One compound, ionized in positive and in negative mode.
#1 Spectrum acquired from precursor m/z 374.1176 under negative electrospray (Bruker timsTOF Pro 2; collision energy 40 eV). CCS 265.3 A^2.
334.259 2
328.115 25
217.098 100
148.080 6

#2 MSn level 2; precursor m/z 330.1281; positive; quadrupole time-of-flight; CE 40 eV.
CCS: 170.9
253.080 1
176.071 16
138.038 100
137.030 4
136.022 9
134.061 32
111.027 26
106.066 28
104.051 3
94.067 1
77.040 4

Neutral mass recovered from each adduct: 329.1194 from 374.1176 as [M+HCOO]-, 329.1208 from 330.1281 as [M+H]+.
Based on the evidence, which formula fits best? C17H19N3O2S. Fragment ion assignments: from the [M+HCOO]- precursor, 328.115 C17H18N3O2S-, 217.098 C12H13N2O2-. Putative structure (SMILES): CC(=O)NCc1ccc(C(=O)NC2CCc3ncsc3C2)cc1.
